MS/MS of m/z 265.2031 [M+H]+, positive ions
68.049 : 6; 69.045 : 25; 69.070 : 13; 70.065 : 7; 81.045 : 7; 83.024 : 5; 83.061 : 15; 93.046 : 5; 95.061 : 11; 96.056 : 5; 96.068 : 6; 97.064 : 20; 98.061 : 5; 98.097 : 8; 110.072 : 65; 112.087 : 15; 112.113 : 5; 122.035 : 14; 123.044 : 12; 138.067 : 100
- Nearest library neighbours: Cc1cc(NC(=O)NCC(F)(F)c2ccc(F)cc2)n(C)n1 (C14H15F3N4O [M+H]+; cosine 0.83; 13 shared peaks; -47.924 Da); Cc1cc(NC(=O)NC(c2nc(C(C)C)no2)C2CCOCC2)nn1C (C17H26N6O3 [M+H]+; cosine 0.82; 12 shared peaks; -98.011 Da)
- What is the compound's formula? C14H24N4O
- Annotate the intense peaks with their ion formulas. 138.067 C6H8N3O+; 112.087 C5H10N3+; 110.072 C5H8N3+; 97.064 C6H9O+; 69.045 C3H5N2+
- Which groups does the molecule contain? urea; piperidine; pyrazole
- SMILES: Cc1cc(NC(=O)N2CCCCC2C(C)C)nn1C
- Annotated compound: N-(1,5-dimethyl-1H-pyrazol-3-yl)-2-(propan-2-yl)piperidine-1-carboxamide
- Instrument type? Bruker timsTOF Pro 2
- Energy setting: 60 eV
- CCS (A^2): 166.1
